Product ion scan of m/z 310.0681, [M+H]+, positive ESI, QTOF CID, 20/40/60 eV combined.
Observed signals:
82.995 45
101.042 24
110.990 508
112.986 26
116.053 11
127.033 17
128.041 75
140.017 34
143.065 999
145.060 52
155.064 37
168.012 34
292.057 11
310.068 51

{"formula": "C13H15N3O2S2", "smiles": "CCc1nc(NC(=O)CNC(=O)c2ccsc2)sc1C"}
